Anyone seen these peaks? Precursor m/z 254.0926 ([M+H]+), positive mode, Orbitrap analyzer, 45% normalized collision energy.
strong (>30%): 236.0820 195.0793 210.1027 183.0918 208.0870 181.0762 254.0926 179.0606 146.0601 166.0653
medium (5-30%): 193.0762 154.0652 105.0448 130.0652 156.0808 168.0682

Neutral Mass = 253.0851
Candidate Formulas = C6H13ClFN7O (-0.4 ppm), C14H11N3O2 (+0.8 ppm), C8H17Cl2N5 (-3.1 ppm), C11H15ClF3N (+3.2 ppm), C11H12FN3O3 (-3.7 ppm); 8 CHNOPSFCl formulas within 5 ppm
Formula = C14H11N3O2
Fragments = 236.0820 C14H10N3O+, 210.1027 C13H12N3+, 208.0870 C13H10N3+, 193.0762 C13H9N2+, 179.0606 C12H7N2+
Neutral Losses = H2O (water) to 236.0820, CO2 (carbon dioxide) to 210.1027, CH2O2 (formic acid (or H2O + CO)) to 208.0870
Groups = carboxylic acid, benzene ring, pyridine, pyrazole
Smiles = c12nccc(-c3ccccc3)c1c(C(=O)O)nn2C
